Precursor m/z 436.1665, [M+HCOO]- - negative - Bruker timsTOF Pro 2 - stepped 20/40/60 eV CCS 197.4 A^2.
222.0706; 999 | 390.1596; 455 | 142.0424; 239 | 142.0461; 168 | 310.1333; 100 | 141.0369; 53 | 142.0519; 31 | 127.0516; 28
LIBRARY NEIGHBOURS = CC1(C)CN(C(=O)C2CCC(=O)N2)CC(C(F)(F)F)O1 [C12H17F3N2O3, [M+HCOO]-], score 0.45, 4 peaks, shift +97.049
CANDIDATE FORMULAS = C18H25N5O3S (+1.2 ppm), C13H32Cl2N5O2P (+3.1 ppm), C15H23F2N5O5 (+4.0 ppm); 98 CHNOPSFCl formulas within 10 ppm
FORMULA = C18H25N5O3S
SMILES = CC(C)c1nnc(SCCCN2C(=O)NC(C)(C)C2=O)n1Cc1ccco1
